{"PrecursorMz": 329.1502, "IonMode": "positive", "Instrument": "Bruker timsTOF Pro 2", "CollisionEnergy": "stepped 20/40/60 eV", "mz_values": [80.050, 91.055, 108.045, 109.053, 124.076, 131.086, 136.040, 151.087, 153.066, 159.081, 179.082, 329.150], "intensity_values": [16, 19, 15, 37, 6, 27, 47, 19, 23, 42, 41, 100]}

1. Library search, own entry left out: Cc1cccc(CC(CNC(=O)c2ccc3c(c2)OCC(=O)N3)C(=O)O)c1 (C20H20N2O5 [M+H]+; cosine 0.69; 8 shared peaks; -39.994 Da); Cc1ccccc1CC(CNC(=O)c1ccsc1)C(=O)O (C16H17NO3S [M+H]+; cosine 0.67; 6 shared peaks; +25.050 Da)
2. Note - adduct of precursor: [M+H]+
3. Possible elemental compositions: C18H20N2O4 (+1.9 ppm), C16H25O5P (-3.2 ppm), C11H17FN8O3 (+6.6 ppm), C13H18F2N6O2 (-9.2 ppm); 50 CHNOPSFCl formulas within 10 ppm
4. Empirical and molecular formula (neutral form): C18H20N2O4
5. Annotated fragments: 179.082 C9H11N2O2+, 159.081 C11H11O+, 153.066 C7H9N2O2+, 151.087 C8H11N2O+, 136.040 C7H6NO2+, 131.086 C10H11+, 109.053 C6H7NO+, 91.055 C7H7+
6. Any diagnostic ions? 91.055 = benzyl/tropylium
7. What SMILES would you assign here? CC(NC(=O)c1ccn(C)c(=O)c1)C(Cc1ccccc1)C(=O)O
